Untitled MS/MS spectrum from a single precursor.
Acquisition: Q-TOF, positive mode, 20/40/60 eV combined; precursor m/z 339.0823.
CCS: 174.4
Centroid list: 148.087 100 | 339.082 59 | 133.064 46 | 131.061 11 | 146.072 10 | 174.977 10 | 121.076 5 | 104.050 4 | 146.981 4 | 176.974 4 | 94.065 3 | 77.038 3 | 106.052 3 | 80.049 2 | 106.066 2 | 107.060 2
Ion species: [M+H]+. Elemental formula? C15H13ClF2N4O. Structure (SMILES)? c1(F)c(C(=O)N2CCCC2c2ccc(N)nn2)ccc(F)c1Cl.
